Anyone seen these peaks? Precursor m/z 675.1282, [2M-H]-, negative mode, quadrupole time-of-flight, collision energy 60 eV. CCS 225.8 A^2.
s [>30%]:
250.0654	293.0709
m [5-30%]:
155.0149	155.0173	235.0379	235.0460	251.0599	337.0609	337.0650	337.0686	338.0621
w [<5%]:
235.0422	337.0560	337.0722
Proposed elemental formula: C13H14N4O5S
Assigned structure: c1nn(CC(N)=O)cc1NS(=O)(=O)c1ccc(C(=O)O)c(C)c1
